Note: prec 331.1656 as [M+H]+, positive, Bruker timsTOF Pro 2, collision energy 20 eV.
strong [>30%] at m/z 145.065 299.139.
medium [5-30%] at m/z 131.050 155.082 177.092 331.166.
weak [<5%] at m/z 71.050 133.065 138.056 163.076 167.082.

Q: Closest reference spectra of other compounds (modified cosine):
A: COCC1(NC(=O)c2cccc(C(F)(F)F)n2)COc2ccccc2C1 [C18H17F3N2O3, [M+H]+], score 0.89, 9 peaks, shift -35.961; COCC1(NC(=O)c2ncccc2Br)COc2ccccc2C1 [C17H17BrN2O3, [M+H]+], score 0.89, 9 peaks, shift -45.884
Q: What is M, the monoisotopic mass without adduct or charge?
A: 330.1580
Q: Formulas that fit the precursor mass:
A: C18H22N2O4 (+1.1 ppm), C11H28ClN4O3P (-1.3 ppm), C13H22F4N2O3 (+5.1 ppm), C11H27FN4O2S2 (+7.2 ppm), C21H24ClF (+9.9 ppm); 49 CHNOPSFCl formulas within 10 ppm
Q: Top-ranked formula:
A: C18H22N2O4
Q: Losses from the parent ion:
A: CH4O (methanol) to 299.139
Q: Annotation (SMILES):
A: O=C(NC1(COC)COc2ccccc2C1)c1cc(CCC)on1
